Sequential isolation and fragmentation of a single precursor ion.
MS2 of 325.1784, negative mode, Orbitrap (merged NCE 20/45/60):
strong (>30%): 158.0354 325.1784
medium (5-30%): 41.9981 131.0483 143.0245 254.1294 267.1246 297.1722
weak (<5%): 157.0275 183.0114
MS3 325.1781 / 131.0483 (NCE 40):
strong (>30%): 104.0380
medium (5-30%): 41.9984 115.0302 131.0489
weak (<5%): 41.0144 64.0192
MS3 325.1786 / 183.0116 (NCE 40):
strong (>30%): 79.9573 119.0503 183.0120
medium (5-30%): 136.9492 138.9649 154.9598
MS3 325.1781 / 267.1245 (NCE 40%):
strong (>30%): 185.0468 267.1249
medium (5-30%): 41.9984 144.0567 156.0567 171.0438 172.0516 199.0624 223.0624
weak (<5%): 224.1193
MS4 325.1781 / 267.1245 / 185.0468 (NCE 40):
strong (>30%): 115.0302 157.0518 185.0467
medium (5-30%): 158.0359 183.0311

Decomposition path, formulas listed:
C17H21N6O-, minus C2H6N2 gives C15H15N4O-, minus C6H10 gives C9H5N4O-
1. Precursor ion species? [M-H]-
2. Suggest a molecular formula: C17H22N6O
3. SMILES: CCn1nnnc1-c1cccc(NC(=O)N2CCC(C3CC3)C2)c1
